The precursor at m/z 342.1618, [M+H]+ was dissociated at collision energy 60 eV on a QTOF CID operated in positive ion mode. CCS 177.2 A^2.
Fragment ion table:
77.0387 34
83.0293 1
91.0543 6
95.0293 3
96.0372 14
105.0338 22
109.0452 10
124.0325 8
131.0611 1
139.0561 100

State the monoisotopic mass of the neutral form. 341.1540
Formula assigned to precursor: C19H21FN3O2+
Can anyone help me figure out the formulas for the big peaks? 139.0561 C8H8FO+; 109.0452 C7H6F+; 105.0338 C7H5O+; 96.0372 C6H5F+; 77.0387 C6H5+
Fragment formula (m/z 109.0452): C7H6F+
What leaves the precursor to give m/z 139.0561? C11H13N3O
Which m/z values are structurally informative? 109.0452 = fluorobenzyl, 91.0543 = benzyl/tropylium, 77.0387 = phenyl
Composition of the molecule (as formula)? C19H20FN3O2
Note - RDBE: 11
Groups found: methoxy; tertiary amine; benzene ring; pyridine; pyrimidine; aryl fluoride
Q: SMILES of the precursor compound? CCN(Cc1ccc(OC)c(F)c1)Cc1cc(=O)n2ccccc2n1
